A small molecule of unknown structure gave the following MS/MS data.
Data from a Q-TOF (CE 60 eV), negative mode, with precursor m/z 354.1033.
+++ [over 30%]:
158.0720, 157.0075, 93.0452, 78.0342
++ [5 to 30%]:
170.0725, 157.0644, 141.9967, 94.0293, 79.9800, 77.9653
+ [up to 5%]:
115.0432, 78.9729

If [M-H]- is correct, the neutral compound is 354.1033 + 1.0073 = 355.1106 Da.
85 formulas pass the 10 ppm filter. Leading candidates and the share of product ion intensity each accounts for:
C17H17N5O2S +0.8 ppm, 100%
C16H19ClFN3O3 +1.9 ppm, 96%
C14H18FN5O3S -2.4 ppm, 100%
C15H22N3O3PS -3.9 ppm, 100%
C16H22ClN3O2S -4.4 ppm, 100%
Result: C17H17N5O2S (+0.8 ppm, RDBE 12). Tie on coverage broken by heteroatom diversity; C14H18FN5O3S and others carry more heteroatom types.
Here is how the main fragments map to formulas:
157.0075 C5H5N2O2S-, loss of C12H11N3
141.9967 C5H4NO2S-, loss of C12H12N4
93.0452 C5H5N2-, loss of C12H11N3O2S
79.9800 H2NO2S-, loss of C17H14N4
78.0342 C5H4N-, loss of C12H12N4O2S
Structural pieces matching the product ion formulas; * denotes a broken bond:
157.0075 *NS(=O)(=O)c1cccnc1
141.9967 *S(=O)(=O)c1cccnc1
79.9800 *NS(*)(=O)=O
78.0342 *c1cccnc1
Answer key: N-{3-phenyl-5H,6H,7H,8H-[1,2,4]triazolo[4,3-a]pyridin-6-yl}pyridine-3-sulfonamide (C17H17N5O2S); SMILES C1CC(NS(=O)(=O)c2cccnc2)Cn2c1nnc2-c1ccccc1
